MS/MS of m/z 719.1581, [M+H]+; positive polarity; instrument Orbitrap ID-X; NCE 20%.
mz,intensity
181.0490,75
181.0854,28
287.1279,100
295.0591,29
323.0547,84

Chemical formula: C36H30O16
Which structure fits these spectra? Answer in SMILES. c1(C2Oc3c(O)ccc(C=CC(=O)OC(Cc4ccc(O)c(O)c4)C(=O)O)c3C2C(=O)OC(Cc2ccc(O)c(O)c2)C(=O)O)ccc(O)c(O)c1
Compound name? Salvianolic acid B
Which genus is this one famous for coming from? Salvia
